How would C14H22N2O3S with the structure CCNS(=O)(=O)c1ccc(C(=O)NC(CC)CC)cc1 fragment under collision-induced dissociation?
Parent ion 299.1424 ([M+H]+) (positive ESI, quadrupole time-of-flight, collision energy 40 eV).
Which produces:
{77.0393, 55} <C6H5+>|{79.0548, 14} <C6H7+>|{79.9808, 19} <H2NO2S+>|{103.0185, 35} <C7H3O+>|{105.0342, 33} <C7H5O+>|{120.0448, 22} <C7H6NO+>|{121.0291, 28}|{122.0605, 38} <C7H8NO+>|{141.0012, 34} <C6H5O2S+>|{148.0764, 100}|{212.0381, 73} <C9H10NO3S+>|{229.0646, 35} <C9H13N2O3S+>.
